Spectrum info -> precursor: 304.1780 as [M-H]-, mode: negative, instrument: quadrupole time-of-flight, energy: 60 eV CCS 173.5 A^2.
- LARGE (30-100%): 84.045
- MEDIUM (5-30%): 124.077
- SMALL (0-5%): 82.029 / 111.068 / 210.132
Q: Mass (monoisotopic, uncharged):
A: 305.1852
Q: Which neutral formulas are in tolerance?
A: C15H23N5O2 (+0.3 ppm), C10H23F4N5O (+4.6 ppm), C14H27NO6 (+4.7 ppm), C13H28N3O3P (-5.1 ppm), C14H28ClN3O2 (-5.7 ppm); 10 CHNOPSFCl formulas within 10 ppm
Q: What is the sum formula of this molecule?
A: C15H23N5O2
Q: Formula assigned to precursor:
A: C15H22N5O2-
Q: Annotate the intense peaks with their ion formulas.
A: 124.077 C7H10NO-; 111.068 C4H7N4-; 84.045 C4H6NO-; 82.029 C4H4NO-
Q: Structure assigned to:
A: rac-(1R,2S)-N-[(3-methyl-1H-1,2,4-triazol-5-yl)methyl]-2-(2-oxopyrrolidin-1-yl)cyclohexane-1-carboxamide
Q: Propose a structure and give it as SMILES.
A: Cc1n[nH]c(CNC(=O)C2CCCCC2N2CCCC2=O)n1
